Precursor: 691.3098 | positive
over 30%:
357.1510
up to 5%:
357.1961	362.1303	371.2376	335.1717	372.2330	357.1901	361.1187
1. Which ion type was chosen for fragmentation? [2M+Na]+
2. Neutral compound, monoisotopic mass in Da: 334.1605
3. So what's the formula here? C17H20F2N4O
4. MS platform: Bruker timsTOF Pro 2
5. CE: 20 eV
6. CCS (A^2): 251.0
